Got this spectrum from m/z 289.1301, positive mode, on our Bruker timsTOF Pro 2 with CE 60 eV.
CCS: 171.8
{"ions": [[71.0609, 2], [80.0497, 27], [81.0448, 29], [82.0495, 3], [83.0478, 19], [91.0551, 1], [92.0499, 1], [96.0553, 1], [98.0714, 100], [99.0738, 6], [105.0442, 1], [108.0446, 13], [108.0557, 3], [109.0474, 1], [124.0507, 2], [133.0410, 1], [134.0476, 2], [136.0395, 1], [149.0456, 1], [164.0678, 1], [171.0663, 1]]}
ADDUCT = [M+H]+
FORMULA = C14H16N4O3
SMILES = CCC(=O)Nc1ccc(O)c(C(=O)Nc2ccn(C)n2)c1
NAME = 2-hydroxy-N-(1-methyl-1H-pyrazol-3-yl)-5-propanamidobenzamide
